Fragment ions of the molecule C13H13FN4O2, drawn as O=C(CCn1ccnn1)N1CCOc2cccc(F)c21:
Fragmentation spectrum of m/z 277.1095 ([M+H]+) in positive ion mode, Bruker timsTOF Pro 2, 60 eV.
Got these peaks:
152.0516 96 C8H7FNO+
138.0361 100 C7H5FNO+
137.0278 7
132.0455 23
125.0406 36 C7H6FO+
124.0569 43 C7H7FN+
118.0298 11
111.0246 38 C6H4FO+
109.0459 9 C7H6F+
106.0293 12
104.0499 12 C7H6N+
97.0461 20 C6H6F+
95.0299 14 C6H4F+
91.0185 14
83.0296 76 C5H4F+
77.0393 21
